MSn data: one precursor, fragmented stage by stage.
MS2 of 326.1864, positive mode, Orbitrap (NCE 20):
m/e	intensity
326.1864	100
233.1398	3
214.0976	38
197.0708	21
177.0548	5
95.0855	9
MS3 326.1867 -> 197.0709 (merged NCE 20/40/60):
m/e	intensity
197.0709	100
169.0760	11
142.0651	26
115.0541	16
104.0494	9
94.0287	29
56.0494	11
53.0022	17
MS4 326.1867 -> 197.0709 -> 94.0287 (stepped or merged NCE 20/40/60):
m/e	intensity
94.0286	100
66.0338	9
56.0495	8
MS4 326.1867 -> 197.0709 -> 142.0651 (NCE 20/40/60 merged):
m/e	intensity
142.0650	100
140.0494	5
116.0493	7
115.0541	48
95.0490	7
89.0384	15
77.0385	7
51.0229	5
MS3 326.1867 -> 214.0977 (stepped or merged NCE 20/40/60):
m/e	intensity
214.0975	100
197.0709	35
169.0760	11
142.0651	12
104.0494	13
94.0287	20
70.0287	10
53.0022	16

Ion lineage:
C19H24N3O2+ -(C7H15NO)-> C12H9N2O+ -(C2HNO)-> C10H8N+
C19H24N3O2+ -(C7H12O)-> C12H12N3O+
Ionized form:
[M+H]+
Molecular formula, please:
C19H23N3O2
Structure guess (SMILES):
Cc1nc(-c2ccccc2)ncc1C(=O)NC1CCC(CO)CC1
